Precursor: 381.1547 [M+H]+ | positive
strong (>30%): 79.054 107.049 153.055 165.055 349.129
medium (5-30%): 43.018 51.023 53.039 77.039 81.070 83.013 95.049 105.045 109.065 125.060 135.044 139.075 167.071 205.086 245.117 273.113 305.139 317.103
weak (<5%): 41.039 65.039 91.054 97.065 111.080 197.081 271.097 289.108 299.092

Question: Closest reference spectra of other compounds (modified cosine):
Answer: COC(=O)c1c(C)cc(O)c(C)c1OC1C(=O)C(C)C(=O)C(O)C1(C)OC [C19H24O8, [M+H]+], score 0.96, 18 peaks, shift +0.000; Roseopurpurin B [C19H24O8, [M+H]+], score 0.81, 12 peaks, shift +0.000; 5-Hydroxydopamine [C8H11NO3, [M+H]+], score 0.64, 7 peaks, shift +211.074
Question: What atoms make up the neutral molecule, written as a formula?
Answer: C19H24O8
Question: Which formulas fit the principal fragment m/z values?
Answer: 165.055 C9H9O3+, 153.055 C8H9O3+, 107.049 C7H7O+
Question: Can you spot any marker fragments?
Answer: 77.039 = phenyl
Question: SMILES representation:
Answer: COC(=O)c1c(C)cc(OC2=C(C)C(=O)C(O)C(C)(OC)C2O)c(C)c1O
Question: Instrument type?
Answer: Orbitrap ID-X, MSn scans merged into one pseudo-MS2
Question: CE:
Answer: stepped or merged NCE 15/20/40/60
